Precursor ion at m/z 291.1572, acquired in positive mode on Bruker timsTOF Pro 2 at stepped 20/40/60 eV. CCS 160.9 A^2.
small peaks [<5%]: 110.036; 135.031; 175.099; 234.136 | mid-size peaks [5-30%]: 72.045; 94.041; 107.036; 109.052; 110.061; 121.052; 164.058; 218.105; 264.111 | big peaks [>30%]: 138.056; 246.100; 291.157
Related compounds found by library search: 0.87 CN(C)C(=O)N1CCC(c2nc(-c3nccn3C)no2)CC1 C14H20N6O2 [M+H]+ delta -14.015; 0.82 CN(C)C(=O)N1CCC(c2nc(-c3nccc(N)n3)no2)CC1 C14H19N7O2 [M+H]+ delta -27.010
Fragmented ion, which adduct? [M+H]+
Neutral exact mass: 290.1491
Based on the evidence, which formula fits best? C13H18N6O2
Characteristic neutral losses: C2H7N (dimethylamine or ethylamine) to 246.100
Double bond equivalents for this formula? 8
Which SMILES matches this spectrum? CN(C)C(=O)N1CCC(c2nc(-c3ncc[nH]3)no2)CC1
Can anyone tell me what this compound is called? 4-[3-(1H-imidazol-2-yl)-1,2,4-oxadiazol-5-yl]-N,N-dimethylpiperidine-1-carboxamide
